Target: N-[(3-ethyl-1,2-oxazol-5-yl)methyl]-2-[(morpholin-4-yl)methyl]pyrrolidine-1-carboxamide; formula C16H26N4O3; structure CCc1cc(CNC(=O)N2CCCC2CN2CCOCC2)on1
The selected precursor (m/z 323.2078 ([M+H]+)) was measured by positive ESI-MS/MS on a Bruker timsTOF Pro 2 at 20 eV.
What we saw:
DOMINANT (>30%) at m/z 171.1501 [C9H19N2O+]; 323.2085 [C16H27N4O3+].
INTERMEDIATE (5-30%) at m/z 84.0816 [C5H10N+]; 236.1401 [C12H18N3O2+].
